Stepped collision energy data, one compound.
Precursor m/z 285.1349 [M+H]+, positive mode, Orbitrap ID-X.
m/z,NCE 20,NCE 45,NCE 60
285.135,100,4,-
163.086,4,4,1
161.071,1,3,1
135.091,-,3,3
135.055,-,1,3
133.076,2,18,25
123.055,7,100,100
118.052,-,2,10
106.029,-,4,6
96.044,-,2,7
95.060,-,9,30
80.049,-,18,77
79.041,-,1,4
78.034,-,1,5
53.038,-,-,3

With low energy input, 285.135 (C15H17N4O2+) is the prominent product ion; with high energy input, 123.055 (C6H7N2O+) is.
Identify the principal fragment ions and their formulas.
133.076 C8H9N2+, 123.055 C6H7N2O+, 118.052 C7H6N2+, 95.060 C5H7N2+, 80.049 C5H6N+
Which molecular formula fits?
C15H16N4O2
Any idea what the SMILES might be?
c1cc(C(=O)NC2(c3ncccn3)CCOCC2)ccn1
